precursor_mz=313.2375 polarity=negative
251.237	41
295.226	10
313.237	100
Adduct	[M-H]-
Formula	C18H34O4
Rdbe	2
Class	Lipids and lipid-like molecules > Fatty Acyls > Fatty acids and conjugates
Smiles	O=C(O)CCCCCCCCCCCCCCCCC(=O)O
Name	Octadecanedioic acid
Instrument	Orbitrap ID-X
Collision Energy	merged NCE 20/45/60
